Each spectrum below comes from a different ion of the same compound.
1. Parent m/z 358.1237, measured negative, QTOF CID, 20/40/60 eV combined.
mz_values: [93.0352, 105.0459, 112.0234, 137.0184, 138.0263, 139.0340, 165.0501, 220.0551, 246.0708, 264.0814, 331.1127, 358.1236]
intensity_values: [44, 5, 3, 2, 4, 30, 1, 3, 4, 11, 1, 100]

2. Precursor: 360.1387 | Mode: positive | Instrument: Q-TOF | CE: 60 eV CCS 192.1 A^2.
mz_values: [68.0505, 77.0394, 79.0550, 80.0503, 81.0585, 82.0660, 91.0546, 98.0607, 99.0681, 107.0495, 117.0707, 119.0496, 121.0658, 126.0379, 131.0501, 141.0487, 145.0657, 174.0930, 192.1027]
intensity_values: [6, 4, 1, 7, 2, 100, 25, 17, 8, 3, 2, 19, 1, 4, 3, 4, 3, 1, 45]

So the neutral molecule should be 359.1310 from 358.1237 as [M-H]-, 359.1314 from 360.1387 as [M+H]+.
1. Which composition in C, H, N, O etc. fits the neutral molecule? C18H21N3O3S
2. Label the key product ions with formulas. from the [M-H]- precursor, 264.0814 C12H14N3O2S-, 246.0708 C12H12N3OS-, 139.0340 C6H7N2S-, 138.0263 C6H6N2S-, 93.0352 C6H5O-
3. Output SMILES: O=C(CN1CC(O)C(Oc2ccccc2)C1)Nc1nc2c(s1)CCC2
4. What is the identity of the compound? rac-N-{4H,5H,6H-cyclopenta[d][1,3]thiazol-2-yl}-2-[(3R,4R)-3-hydroxy-4-phenoxypyrrolidin-1-yl]acetamide
